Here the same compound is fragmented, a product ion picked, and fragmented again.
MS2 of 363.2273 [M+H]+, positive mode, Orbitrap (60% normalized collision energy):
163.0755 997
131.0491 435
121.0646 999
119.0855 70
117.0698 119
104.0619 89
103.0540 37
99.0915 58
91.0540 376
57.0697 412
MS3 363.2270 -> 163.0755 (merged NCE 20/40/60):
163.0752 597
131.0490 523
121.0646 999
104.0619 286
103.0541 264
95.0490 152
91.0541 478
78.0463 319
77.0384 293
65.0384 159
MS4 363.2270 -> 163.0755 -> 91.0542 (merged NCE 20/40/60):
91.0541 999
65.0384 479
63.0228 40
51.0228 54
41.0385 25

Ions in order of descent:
C20H31N2O4+ -(C10H20N2O2)-> C10H11O2+ -(C3H4O2)-> C7H7+
Question: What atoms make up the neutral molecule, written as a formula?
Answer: C20H30N2O4
Question: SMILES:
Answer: COC(=O)Cc1ccc(CN2CCN(C(=O)OC(C)(C)C)C(C)C2)cc1
